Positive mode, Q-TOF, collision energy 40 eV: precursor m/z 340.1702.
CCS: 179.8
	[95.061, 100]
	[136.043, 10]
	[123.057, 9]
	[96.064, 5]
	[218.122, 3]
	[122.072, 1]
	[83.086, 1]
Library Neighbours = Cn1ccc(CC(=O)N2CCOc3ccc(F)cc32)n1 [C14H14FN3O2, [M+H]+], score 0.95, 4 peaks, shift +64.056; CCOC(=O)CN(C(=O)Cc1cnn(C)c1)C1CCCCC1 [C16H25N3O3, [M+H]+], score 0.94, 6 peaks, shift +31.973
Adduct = [M+H]+
Neutral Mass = 339.1617
Candidate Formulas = C16H25N3O3S (+3.7 ppm), C11H26ClN7OS (+6.2 ppm), C10H26N7O2PS (+6.8 ppm), C17H26NO4P (+8.8 ppm); 39 CHNOPSFCl formulas within 10 ppm
Formula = C16H25N3O3S
Groups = amide, sulfone, pyrazole
Smiles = Cn1ccc(CC(=O)N(C2CCCCC2)C2CCS(=O)(=O)C2)n1
